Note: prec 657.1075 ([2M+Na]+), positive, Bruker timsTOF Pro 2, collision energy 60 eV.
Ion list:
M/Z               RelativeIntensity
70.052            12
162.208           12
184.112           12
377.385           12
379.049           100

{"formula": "C12H16ClN3O3S", "groups": "amide, sulfonamide, pyridine, aryl chloride", "smiles": "C1CN(CCC(=O)N(C)c2ccc(Cl)cn2)S(=O)(=O)C1"}
